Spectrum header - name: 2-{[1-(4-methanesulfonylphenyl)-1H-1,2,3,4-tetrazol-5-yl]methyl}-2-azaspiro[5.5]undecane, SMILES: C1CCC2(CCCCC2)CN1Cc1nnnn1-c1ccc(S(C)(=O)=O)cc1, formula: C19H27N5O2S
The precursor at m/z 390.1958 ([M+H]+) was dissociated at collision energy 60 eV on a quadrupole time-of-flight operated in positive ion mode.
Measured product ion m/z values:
MZ | 79.056 | 81.071 | 93.071 | 95.087 | 109.102 | 121.102 | 130.053 | 131.061 | 132.069 | 135.118 | 152.144 | 166.160
intensity | 3 | 8 | 4 | 8 | 3 | 3 | 2 | 4 | 6 | 2 | 2 | 100
